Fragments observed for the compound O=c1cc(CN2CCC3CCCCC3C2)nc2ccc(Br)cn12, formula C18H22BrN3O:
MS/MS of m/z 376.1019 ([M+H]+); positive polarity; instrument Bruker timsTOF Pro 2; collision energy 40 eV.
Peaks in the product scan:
137.1202 71
138.1277 89
140.1439 373
152.1441 380
176.1440 124
208.9713 124
210.9874 126
236.9665 999
240.9799 102
264.0139 127
358.0904 88
376.1025 247
CCS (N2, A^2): 184.1
